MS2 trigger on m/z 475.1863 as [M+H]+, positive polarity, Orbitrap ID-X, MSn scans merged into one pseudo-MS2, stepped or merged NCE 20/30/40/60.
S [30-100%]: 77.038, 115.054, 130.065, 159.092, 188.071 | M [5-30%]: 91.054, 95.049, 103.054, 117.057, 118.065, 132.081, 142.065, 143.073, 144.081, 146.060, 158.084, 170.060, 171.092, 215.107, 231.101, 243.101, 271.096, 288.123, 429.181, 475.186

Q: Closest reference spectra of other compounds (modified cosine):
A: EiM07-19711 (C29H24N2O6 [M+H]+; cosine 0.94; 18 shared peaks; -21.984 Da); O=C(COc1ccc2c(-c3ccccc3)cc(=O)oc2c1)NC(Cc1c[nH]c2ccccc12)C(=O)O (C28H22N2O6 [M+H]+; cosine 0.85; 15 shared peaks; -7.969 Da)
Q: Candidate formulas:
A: C27H26N2O6 (-0.1 ppm), C14H29Cl2FN10O3 (+1.1 ppm), C25H26ClF3N4 (-1.7 ppm); 142 CHNOPSFCl formulas within 5 ppm
Q: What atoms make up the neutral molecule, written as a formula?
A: C27H26N2O6
Q: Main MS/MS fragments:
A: 188.071 C11H10NO2+, 159.092 C10H11N2+, 130.065 C9H8N+
Q: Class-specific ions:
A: 159.092 = tryptophan immonium; 130.065 = indolylmethyl (quinolinium); 77.038 = phenyl
Q: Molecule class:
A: Organic acids and derivatives > Carboxylic acids and derivatives
Q: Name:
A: EiM07-17269
Q: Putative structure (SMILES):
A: Cc1cc(OCC(=O)NC(Cc2c[nH]c3ccccc23)C(=O)O)c2c3c(c(=O)oc2c1)CCCC3
